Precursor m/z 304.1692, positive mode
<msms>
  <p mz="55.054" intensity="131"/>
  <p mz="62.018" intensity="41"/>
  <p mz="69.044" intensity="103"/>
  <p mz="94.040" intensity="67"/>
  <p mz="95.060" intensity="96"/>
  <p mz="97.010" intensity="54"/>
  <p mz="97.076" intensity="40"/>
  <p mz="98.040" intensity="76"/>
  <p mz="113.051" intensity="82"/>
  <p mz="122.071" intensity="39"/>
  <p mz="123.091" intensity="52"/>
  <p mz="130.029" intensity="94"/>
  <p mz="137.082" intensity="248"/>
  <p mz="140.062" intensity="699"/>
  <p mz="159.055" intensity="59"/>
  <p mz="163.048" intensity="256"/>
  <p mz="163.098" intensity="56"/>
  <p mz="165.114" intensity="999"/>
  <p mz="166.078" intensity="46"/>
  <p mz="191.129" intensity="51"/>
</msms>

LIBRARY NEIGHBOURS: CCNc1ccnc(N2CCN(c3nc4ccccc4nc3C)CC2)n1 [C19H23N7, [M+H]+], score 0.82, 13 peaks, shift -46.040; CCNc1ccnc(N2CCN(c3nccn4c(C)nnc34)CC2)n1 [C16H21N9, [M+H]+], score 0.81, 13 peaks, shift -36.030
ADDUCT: [M+H]+
NEUTRAL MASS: 303.1608
CANDIDATE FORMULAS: C11H19F2N7O (0.0 ppm), C13H22F5NO (-0.8 ppm), C21H21NO (-1.3 ppm), C13H23ClFN5 (-2.2 ppm), C14H18FN7 (+3.8 ppm); 9 CHNOPSFCl formulas within 5 ppm
FORMULA: C14H18FN7
FRAGMENTS: 166.078 C8H9FN3+; 130.029 C6H2N4+; 55.054 C4H7+
SMILES: CCNc1ccnc(N2CCN(c3ncc(F)cn3)CC2)n1
INSTRUMENT: Orbitrap ID-X
COLLISION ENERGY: 60% (normalized)
